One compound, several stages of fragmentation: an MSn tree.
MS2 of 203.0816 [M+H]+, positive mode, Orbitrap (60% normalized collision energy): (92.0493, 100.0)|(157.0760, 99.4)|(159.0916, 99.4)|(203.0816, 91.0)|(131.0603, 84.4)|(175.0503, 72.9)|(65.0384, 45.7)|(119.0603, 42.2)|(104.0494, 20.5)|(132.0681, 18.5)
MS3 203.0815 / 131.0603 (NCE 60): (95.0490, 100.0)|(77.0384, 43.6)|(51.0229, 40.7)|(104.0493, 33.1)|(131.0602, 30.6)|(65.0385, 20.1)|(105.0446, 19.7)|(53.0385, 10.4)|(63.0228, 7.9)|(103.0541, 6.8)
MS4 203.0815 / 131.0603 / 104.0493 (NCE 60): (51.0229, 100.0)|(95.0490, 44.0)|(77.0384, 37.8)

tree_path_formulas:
C11H11N2O2+, minus C3H4O2 gives C8H7N2+, minus CHN gives C7H6N+
- Chemical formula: C11H10N2O2
- Proposed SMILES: O=C(O)c1ccc2nc3n(c2c1)CCC3
